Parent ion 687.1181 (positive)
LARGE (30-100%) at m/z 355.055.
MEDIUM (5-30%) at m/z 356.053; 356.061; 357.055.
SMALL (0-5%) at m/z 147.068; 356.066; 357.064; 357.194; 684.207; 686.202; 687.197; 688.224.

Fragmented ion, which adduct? [2M+Na]+
Top-ranked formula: C13H14F2N2O4S
Instrument: Bruker timsTOF Pro 2
Energy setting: 20 eV
CCS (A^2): 239.4
